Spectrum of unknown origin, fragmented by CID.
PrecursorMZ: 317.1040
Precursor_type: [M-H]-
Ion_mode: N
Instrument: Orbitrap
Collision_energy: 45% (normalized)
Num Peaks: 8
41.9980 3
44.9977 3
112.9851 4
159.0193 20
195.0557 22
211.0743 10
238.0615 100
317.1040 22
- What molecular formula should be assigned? C18H14N4O2
- 2D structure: O=C(Nc1ccccc1NC(=O)c1cccnc1)c1cccnc1
